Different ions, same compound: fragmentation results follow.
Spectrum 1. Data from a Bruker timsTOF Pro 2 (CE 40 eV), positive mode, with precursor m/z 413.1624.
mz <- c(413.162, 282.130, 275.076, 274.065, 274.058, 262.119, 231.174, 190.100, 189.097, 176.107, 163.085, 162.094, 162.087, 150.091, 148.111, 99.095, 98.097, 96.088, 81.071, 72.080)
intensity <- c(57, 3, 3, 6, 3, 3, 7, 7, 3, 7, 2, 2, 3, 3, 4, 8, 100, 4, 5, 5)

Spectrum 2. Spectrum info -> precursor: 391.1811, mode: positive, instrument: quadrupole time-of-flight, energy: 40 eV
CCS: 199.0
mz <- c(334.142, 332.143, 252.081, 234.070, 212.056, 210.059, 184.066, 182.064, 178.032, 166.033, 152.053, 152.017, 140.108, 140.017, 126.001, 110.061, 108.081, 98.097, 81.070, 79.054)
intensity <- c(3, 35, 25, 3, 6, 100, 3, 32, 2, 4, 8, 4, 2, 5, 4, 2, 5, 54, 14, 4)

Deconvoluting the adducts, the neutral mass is 390.1732 from 413.1624 as [M+Na]+, 390.1738 from 391.1811 as [M+H]+.
Candidate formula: C19H26N4O3S
Which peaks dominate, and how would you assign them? from the [M+H]+ precursor, 332.143 C17H22N3O2S+, 182.064 C9H12NOS+, 152.053 C8H10NS+, 98.097 C6H12N+, 81.070 C6H9+
SMILES: CC(=O)NC1(c2noc(-c3sc(C4CCCOC4)nc3C)n2)CCCCC1
